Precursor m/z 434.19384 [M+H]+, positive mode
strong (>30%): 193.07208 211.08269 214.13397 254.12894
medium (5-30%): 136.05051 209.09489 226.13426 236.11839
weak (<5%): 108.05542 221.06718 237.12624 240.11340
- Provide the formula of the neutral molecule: C22H23N7O3
- Substructures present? amide; benzene ring; imidazole; pyrimidine
- Deduced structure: c1c(-c2ccccc2NC(=O)Cn2cnc3c2c(=O)n(C)c(=O)n3C)nc2n1CCCC2
- Instrument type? Orbitrap ID-X
- Which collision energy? NCE 60%
